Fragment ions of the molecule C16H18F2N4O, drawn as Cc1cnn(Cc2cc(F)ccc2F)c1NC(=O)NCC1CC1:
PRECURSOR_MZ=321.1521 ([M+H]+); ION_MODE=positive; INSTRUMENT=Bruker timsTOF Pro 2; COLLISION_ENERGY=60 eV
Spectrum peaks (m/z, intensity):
- + [below 5%]: 96.0561 [C4H6N3+] / 97.0635
- ++ [5-30%]: 101.0201 / 107.0296 [C7H4F+]
- +++ [above 30% of base peak]: 127.0360 [C7H5F2+]
CCS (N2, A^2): 176.5
